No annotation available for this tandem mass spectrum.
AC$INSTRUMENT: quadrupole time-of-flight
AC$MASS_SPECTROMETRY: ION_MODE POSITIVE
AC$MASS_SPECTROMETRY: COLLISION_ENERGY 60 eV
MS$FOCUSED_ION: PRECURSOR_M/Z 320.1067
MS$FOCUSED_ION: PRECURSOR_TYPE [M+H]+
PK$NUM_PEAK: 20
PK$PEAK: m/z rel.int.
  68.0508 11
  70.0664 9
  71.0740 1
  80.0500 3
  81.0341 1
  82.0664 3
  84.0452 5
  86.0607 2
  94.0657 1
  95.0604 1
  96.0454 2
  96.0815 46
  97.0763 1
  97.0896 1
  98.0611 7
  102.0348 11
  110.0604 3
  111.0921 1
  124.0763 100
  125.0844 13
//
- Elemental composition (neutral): C15H17N3O3S
- Translate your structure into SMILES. C=CCN1CCC(N(C)S(=O)(=O)c2ccccc2C#N)C1=O
